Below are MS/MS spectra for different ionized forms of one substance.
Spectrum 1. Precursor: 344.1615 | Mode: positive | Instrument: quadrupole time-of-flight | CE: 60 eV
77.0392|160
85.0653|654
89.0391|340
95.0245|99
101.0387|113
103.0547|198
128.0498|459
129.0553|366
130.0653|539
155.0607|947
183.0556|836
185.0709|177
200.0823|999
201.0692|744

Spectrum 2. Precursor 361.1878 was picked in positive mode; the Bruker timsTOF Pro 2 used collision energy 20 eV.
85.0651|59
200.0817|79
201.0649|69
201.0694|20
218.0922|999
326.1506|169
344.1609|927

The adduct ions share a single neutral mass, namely 343.1542 from 344.1615 as [M+H]+, 343.1540 from 361.1878 as [M+NH4]+.
1. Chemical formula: C18H21N3O4
2. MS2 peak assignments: from the [M+H]+ precursor, 200.0823 C11H10N3O+, 183.0556 C11H7N2O+, 155.0607 C10H7N2+, 130.0653 C9H8N+, 85.0653 C5H9O+
3. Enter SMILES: O=C(O)c1ccn(-c2cccc(CNC(=O)CC3CCCCO3)c2)n1
